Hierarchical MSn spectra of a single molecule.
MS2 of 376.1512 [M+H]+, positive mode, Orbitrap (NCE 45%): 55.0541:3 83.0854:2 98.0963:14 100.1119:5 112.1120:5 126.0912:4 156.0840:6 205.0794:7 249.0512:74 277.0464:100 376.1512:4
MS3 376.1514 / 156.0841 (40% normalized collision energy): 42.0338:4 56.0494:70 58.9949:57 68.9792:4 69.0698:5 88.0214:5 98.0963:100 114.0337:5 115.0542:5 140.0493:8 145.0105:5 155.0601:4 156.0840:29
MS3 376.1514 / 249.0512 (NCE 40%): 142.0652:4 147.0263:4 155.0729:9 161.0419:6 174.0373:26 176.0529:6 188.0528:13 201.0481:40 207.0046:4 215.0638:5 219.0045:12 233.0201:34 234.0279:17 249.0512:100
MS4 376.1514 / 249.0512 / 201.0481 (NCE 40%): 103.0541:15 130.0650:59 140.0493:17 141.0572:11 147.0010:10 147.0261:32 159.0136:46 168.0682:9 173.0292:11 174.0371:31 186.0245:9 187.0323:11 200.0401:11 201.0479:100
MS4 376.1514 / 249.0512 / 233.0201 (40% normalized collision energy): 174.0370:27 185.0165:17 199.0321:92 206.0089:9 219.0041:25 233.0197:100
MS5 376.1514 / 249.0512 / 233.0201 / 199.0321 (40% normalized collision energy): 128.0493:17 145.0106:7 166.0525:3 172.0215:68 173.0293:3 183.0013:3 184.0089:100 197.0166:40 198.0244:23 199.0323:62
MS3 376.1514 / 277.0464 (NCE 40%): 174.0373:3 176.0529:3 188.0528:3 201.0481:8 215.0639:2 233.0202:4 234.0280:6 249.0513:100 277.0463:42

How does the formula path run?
C19H26N3OS2+, minus C11H12N2OS gives C8H14NS+
C19H26N3OS2+, minus C7H13NO gives C12H13N2S2+, minus CH4S gives C11H9N2S+
C19H26N3OS2+, minus C7H13NO gives C12H13N2S2+, minus CH4 gives C11H9N2S2+, minus H2S gives C11H7N2S+
C19H26N3OS2+, minus C6H13N gives C13H13N2OS2+
Q: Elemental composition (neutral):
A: C19H25N3OS2
Q: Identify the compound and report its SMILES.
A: C1(C)CCc2c(sc3ncnc(SCC(=O)N4CCC(C)CC4)c23)C1
